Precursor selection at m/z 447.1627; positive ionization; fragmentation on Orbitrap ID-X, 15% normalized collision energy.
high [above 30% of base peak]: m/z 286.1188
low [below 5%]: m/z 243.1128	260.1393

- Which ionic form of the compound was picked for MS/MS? [M+H]+
- Formulas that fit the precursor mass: C17H31ClO11 (-0.1 ppm), C22H21F3N4O3 (-2.6 ppm), C17H33ClFN2O4PS (-3.8 ppm); 120 CHNOPSFCl formulas within 5 ppm
- Provide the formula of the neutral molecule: C22H21F3N4O3
- Fragment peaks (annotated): 286.1188 C15H16N3O3+, 260.1393 C14H18N3O2+, 243.1128 C14H15N2O2+
- Tentative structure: FC(F)(F)c1ccc(NC(=O)NCCn2nc(-c3ccc(OCC)cc3)ccc2=O)cc1
